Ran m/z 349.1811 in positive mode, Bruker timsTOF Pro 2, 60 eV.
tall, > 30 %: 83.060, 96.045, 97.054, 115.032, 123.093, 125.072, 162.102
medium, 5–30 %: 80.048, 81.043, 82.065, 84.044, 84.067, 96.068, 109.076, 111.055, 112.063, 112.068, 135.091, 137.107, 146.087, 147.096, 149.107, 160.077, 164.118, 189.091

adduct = [M+H]+
formula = C16H24N6OS
fragments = 125.072 C6H9N2O+; 123.093 C7H11N2+; 115.032 C4H7N2S+
smiles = CCc1nnc(CNC2CC(=O)N(C)C2c2c(C)nn(C)c2C)s1
